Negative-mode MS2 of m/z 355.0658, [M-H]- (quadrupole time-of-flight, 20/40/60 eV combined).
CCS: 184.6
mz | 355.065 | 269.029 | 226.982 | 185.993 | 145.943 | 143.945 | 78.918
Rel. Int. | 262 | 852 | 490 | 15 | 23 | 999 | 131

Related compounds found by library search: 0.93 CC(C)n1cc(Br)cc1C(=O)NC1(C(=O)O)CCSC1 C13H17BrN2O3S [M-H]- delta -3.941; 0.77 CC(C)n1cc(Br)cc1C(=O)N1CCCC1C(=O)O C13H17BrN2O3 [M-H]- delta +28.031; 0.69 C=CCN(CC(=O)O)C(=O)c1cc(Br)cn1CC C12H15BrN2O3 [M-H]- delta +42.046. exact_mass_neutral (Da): 356.0736. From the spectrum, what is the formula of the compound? C15H21BrN2O3. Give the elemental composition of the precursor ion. C15H20BrN2O3-. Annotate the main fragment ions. 269.029 C11H14BrN2O-, 226.982 C8H8BrN2O-, 143.945 C4H3BrN-, 78.918 Br-. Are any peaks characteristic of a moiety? 78.918 = bromide. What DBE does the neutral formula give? 6. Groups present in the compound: carboxylic acid; amide; aryl bromide. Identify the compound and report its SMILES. CC(CN(C(=O)c1cc(Br)cn1C(C)C)C1CC1)C(=O)O. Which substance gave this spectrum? 3-{1-[4-bromo-1-(propan-2-yl)-1H-pyrrol-2-yl]-N-cyclopropylformamido}-2-methylpropanoic acid.
